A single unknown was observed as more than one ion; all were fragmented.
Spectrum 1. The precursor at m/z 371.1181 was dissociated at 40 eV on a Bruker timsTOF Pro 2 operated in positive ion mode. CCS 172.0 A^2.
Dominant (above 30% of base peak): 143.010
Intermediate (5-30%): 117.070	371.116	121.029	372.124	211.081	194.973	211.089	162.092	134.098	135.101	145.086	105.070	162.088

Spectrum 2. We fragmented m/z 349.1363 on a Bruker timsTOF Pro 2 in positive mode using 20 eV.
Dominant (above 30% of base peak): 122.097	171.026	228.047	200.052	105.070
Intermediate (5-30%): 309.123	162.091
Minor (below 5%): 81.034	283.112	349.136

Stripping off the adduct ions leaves 348.1289 from 371.1181 as [M+Na]+; 348.1290 from 349.1363 as [M+H]+.
Question: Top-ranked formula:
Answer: C18H18F2N2O3
Question: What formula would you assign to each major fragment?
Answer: from the [M+H]+ precursor, 228.047 C10H8F2NO3+; 200.052 C9H8F2NO2+; 171.026 C8H5F2O2+; 122.097 C8H12N+; 105.070 C8H9+
Question: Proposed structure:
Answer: O=C(CNC(=O)c1ccccc1OC(F)F)NCCc1ccccc1
